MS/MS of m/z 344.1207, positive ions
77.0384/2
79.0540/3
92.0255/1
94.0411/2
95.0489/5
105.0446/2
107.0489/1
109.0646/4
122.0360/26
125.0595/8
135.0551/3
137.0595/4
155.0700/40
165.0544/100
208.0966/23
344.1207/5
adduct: [M+H]+
neutral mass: 343.1144
candidate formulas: C11H23FN3O4PS (+1.0 ppm), C11H15F2N9S (-1.4 ppm), C14H27Cl2NO2S (-1.6 ppm), C15H16F3N3O3 (-2.8 ppm); 38 CHNOPSFCl formulas within 5 ppm
formula: C15H16F3N3O3
groups: amide, methoxy, benzene ring, pyrazole, trifluoromethyl
smiles: c1c(OC)cc(C(=O)NCCn2ccc(C(F)(F)F)n2)cc1OC
instrument: Orbitrap ID-X
collision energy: NCE 20/30/60 merged
